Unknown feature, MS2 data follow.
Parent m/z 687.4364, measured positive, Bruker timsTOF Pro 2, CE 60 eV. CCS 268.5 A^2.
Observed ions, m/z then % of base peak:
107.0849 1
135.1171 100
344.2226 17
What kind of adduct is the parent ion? [2M+H]+
MONOISOTOPIC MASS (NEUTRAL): 343.2147
Precursor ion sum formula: C42H59N2O6+
Suggest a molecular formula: C21H29NO3
In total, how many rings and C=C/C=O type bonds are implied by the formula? 8
Functional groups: amide, methoxy, benzene ring
Top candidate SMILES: C1C2CC3CC1CC(NC(=O)CCc1ccc(OC)c(OC)c1)(C2)C3
Name: N-(adamantan-1-yl)-3-(3,4-dimethoxyphenyl)propanamide
